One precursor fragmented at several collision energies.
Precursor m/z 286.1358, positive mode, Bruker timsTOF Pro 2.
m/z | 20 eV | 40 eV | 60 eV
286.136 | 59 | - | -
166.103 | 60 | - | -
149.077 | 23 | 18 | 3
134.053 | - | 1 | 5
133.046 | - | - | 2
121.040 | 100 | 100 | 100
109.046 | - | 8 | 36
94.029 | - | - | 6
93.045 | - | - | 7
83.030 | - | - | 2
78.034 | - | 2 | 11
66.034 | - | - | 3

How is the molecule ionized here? [M+H]+. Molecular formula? C16H16FN3O. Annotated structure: O=C(Nc1cccnc1)N1CCCC1c1ccc(F)cc1.
